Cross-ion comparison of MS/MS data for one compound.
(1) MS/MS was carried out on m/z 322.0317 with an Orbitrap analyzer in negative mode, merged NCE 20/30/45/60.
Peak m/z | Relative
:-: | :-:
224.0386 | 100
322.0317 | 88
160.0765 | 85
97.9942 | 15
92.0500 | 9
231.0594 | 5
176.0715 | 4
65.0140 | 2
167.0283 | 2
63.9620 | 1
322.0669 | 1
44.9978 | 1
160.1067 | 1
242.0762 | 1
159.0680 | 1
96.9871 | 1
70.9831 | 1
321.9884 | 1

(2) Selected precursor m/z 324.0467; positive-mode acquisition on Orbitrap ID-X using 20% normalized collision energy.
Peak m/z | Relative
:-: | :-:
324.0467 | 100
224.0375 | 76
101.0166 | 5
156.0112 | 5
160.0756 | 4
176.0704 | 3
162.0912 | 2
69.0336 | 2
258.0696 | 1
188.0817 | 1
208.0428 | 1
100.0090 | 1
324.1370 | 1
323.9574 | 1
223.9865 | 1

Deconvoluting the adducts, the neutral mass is 323.0390 from 322.0317 as [M-H]-; 323.0394 from 324.0467 as [M+H]+.
1. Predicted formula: C13H13N3O3S2
2. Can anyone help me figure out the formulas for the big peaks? from the [M-H]- precursor, 224.0386 C10H10NO3S-; 160.0765 C10H10NO-; 97.9942 C3H2N2S-; 92.0500 C6H6N-
3. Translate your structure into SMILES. c1cc(NC(=O)C2CC2)ccc1S(=O)(=O)Nc1nccs1
